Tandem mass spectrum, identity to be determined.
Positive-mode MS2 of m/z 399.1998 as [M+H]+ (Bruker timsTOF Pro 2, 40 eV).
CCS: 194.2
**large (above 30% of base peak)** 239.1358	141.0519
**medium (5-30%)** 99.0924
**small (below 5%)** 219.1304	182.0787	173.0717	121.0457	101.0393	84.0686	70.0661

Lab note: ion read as [M+H]+, so M = 399.1998 - 1.0073 = 398.1925 Da.
Formula: C22H24F2N4O, +1.8 ppm, RDBE 12 (one of 89 candidates at 10 ppm).
Proposed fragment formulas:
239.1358 C13H17F2N2+, loss of C9H8N2O
182.0787 C10H10F2N+, loss of C12H15N3O
173.0717 C10H9N2O+, loss of C12H16F2N2
141.0519 C8H7F2+, loss of C14H18N4O
99.0924 C5H11N2+, loss of C17H14F2N2O
Pieces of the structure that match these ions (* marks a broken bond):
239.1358 *CN1CCN(C(C)c2ccc(F)cc2F)CC1
173.0717 *CCc1nc2ccccc2c(=O)[nH]1
141.0519 *C(C)c1ccc(F)cc1F
99.0924 *CN1CCN(*)CC1
The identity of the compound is CC(c1ccc(F)cc1F)N1CCN(CCc2nc3ccccc3c(=O)[nH]2)CC1, formula C22H24F2N4O.
Positional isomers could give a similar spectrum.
